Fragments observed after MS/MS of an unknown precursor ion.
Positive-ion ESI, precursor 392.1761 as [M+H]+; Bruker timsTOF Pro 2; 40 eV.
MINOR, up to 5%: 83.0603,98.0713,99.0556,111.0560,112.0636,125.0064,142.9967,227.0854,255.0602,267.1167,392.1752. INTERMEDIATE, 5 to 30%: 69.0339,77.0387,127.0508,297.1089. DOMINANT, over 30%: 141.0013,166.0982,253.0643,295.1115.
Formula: C18H25N5O3S
Smiles: c1ccccc1S(=O)(=O)N1CCN(C(=O)C(C)Cn2nc(C)nc2C)CC1
